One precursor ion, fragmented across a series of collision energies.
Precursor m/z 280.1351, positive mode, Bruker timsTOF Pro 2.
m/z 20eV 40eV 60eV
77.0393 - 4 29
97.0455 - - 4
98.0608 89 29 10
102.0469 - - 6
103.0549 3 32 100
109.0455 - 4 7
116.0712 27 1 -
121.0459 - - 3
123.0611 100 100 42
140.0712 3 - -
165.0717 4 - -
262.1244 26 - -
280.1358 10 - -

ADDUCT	[M+H]+
FORMULA	C15H18FNO3
SMILES	CC(CC(=O)NC1CC(C(=O)O)C1)c1ccc(F)cc1
